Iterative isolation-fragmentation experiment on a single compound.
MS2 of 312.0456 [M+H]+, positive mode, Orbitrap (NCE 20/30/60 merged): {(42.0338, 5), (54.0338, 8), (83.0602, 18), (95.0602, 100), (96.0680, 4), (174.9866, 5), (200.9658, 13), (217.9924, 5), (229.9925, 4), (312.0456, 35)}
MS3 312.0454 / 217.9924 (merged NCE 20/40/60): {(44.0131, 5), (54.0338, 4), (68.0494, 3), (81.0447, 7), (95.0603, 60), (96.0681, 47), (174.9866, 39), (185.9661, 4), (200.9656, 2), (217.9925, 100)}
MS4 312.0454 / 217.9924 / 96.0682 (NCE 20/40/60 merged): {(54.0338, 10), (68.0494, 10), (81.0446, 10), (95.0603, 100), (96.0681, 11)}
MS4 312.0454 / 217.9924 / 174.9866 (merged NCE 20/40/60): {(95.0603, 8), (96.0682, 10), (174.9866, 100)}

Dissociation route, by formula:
C11H15BrN5O+, minus C5H6N2 gives C6H9BrN3O+, minus CHBrNO gives C5H8N2+
C11H15BrN5O+, minus C5H6N2 gives C6H9BrN3O+, minus CHNO gives C5H8BrN2+
Formula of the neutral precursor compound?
C11H14BrN5O
SMILES:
Cc1nn(C)c(C(=O)NCc2cnn(C)c2)c1Br
